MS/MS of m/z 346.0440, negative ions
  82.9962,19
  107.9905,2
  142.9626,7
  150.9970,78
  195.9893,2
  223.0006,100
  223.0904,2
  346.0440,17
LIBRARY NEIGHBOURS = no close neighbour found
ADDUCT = [M-H]-
NEUTRAL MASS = 347.0511
FORMULA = C14H13N5O2S2
PRECURSOR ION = C14H12N5O2S2-
SMILES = Cn1ccc(NC(=O)Cc2csc(NC(=O)c3cccs3)n2)n1
INSTRUMENT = Bruker timsTOF Pro 2
COLLISION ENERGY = stepped 20/40/60 eV
CCS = 184.8
